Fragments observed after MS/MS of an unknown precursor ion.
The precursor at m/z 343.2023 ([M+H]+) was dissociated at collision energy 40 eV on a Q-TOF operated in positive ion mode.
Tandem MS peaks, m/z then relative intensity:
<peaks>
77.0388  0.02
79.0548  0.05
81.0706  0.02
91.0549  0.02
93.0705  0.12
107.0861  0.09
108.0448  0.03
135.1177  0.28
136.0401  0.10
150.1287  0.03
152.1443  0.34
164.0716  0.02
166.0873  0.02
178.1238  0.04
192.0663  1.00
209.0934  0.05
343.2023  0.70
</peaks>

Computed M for [M+H]+: 343.2023 - 1.0073 = 342.1950
At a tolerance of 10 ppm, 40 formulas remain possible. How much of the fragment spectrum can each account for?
C15H29F3N2OS -0.7 ppm, 63%
C20H26N2O3 +2.0 ppm, 100%
C18H28F2N2S +2.6 ppm, 91%
C10H24F2N8O3 +3.2 ppm, 62%
Unlike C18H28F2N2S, C20H26N2O3 can explain m/z 136.0401, namely as C7H6NO2+.
Fragments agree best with C20H26N2O3, which has 9 rings plus double bonds and a +2.0 ppm error.
Product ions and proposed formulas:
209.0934 C10H13N2O3+, loss of C10H14
192.0663 C10H10NO3+, loss of C10H17N
178.1238 C11H16NO+, loss of C9H11NO2
152.1443 C10H18N+, loss of C10H9NO3
136.0401 C7H6NO2+, loss of C13H21NO
135.1177 C10H15+, loss of C10H12N2O3
107.0861 C8H11+, loss of C12H16N2O3
93.0705 C7H9+, loss of C13H18N2O3
79.0548 C6H7+, loss of C14H20N2O3
Proposed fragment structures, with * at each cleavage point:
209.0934 *N(*)C(=O)c1cc(NC(=O)CC)ccc1O
192.0663 *C(=O)c1cc(NC(=O)CC)ccc1O
178.1238 *C(=O)N1CC2CC3CC(C2)CC1C3
152.1443 *N1CC2CC3CC(C2)CC1C3
Annotation: CCC(=O)Nc1ccc(O)c(C(=O)N2CC3CC4CC(C3)CC2C4)c1, C20H26N2O3
